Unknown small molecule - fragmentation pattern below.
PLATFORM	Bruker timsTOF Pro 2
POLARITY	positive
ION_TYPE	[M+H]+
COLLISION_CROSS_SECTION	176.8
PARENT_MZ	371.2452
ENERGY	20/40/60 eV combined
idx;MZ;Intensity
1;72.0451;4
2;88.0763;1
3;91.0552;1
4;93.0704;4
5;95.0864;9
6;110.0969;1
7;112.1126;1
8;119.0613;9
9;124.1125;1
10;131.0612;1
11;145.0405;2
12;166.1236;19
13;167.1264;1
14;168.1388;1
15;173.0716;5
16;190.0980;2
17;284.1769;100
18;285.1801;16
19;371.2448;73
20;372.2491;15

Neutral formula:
C21H30N4O2
SMILES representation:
O=C(CCn1cnc2ccccc21)NCC1(N2CCOCC2)CCCCC1
